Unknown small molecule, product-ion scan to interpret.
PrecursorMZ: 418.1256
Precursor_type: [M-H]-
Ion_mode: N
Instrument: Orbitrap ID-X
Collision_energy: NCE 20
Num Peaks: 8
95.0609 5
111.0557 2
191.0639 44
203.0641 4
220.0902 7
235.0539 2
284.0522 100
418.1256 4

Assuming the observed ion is [M-H]-, M is 418.1256 + 1.0073 = 419.1329 Da.
Against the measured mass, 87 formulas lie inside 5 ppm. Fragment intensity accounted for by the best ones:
C15H17F4N7O3 -0.1 ppm, 100%
C12H21N9O6S -1.6 ppm, 100%
C20H25N3O3S2 -2.0 ppm, 100%
Both C20H25N3O3S2 and C15H17F4N7O3 annotate the same product ions, yet the formula is C20H25N3O3S2 (-2.0 ppm, RDBE 10).
Explaining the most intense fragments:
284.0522 C11H14N3O2S2-, loss of C9H10O
203.0641 C11H11N2S-, loss of C9H13NO3S
191.0639 C10H11N2S-, loss of C10H13NO3S
95.0609 C5H7N2-, loss of C15H17NO3S2
With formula C20H25N3O3S2, the structure that explains the spectrum is COc1ccc(CCS(=O)(=O)NCC(c2ccsc2)n2nc(C)cc2C)cc1.
